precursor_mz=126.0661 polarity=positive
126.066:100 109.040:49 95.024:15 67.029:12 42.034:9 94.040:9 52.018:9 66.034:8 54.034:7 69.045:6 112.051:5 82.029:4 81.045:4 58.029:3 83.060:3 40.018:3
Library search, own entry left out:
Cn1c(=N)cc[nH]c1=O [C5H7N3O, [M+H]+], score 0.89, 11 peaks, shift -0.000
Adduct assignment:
[M+H]+
Molecular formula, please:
C5H7N3O
Give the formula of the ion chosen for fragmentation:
C5H8N3O+
Determine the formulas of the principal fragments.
109.040 C5H5N2O+, 95.024 C4H3N2O+, 67.029 C3H3N2+
What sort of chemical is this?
Diazines / Pyrimidines and pyrimidine derivatives
Structure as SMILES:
COc1nccc(N)n1
Annotated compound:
2-methoxypyrimidin-4-amine
MS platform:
Orbitrap ID-X, MSn scans merged into one pseudo-MS2
Energy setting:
stepped or merged NCE 20/40/45/60
